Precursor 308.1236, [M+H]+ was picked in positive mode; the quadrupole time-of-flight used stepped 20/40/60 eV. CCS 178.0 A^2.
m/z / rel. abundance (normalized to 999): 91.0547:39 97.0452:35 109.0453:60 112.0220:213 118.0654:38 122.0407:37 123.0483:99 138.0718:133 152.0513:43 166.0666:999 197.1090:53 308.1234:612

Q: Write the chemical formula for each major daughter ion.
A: 166.0666 C9H9FNO+, 138.0718 C8H9FN+, 123.0483 C7H6FN+, 112.0220 C5H6NS+, 109.0453 C7H6F+
Q: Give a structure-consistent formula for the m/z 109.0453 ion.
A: C7H6F+
Q: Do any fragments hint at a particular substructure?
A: 109.0453 = fluorobenzyl
Q: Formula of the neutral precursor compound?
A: C15H18FN3OS
Q: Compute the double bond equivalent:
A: 8
Q: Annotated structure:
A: CN(C)c1ccc(C(=O)N(C)Cc2cnc(C)s2)cc1F
